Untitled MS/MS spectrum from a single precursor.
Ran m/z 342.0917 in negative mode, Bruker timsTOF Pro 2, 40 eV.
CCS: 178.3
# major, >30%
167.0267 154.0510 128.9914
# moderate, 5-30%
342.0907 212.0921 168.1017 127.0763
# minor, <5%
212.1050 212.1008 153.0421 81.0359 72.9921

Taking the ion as [M-H]-, the neutral mass is 342.0917 + 1.0073 = 343.0990 Da.
Of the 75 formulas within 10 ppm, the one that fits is C16H19ClFNO4 (+0.9 ppm, RDBE 7).
Given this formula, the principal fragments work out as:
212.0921 C10H14NO4-, loss of C6H4ClF
168.1017 C9H14NO2-, loss of C7H4ClFO2
154.0510 C7H8NO3-, loss of C9H10ClFO
153.0421 C7H7NO3-, loss of C9H11ClFO
128.9914 C6H3ClF-, loss of C10H15NO4
Annotated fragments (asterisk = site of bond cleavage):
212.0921 *C(C)(C)NC(=O)C1CC(C)C(C(=O)O)O1
168.1017 *C1OC(C(=O)NC(*)(C)C)CC1C
154.0510 *NC(=O)C1CC(C)C(C(*)=O)O1
153.0421 *NC(=O)C1CC(C)C(C(*)=O)O1
Everything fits CC1CC(C(=O)NC(C)(C)c2cccc(Cl)c2F)OC1C(=O)O, a C16H19ClFNO4 molecule.
